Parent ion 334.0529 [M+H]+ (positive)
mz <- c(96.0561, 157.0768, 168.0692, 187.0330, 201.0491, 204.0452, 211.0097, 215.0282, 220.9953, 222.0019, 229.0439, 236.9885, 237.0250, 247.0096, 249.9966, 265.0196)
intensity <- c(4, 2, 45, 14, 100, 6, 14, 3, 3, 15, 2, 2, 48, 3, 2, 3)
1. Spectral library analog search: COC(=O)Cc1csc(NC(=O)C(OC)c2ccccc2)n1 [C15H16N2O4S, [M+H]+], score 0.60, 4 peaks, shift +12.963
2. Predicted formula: C14H12ClN5OS
3. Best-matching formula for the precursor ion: C14H13ClN5OS+
4. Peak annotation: 237.0250 C11H10ClN2S+; 211.0097 C9H8ClN2S+; 201.0491 C11H9N2S+; 187.0330 C10H7N2S+; 96.0561 C4H6N3+
5. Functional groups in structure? amide; pyridine; thiophene; aryl chloride
6. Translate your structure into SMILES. CC(C(=O)Nc1cccnc1-c1ccc(Cl)s1)n1cncn1
7. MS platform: Bruker timsTOF Pro 2
8. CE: 40 eV
9. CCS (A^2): 171.5
